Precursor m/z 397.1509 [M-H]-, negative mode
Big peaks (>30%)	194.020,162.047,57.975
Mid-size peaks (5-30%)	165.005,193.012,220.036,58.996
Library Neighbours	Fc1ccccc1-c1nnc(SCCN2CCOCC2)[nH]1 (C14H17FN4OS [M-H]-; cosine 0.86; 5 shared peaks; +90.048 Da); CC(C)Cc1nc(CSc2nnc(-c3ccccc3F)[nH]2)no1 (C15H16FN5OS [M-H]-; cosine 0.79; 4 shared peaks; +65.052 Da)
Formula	C21H23FN4OS
Fragments	220.036 C10H7FN3S-, 194.020 C8H5FN3S-, 162.047 C8H5FN3-, 58.996 C2H3S-
Smiles	CC(CCc1ccccc1)NC(=O)C(C)Sc1n[nH]c(-c2ccccc2F)n1
Instrument	Orbitrap ID-X
Collision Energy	NCE 60
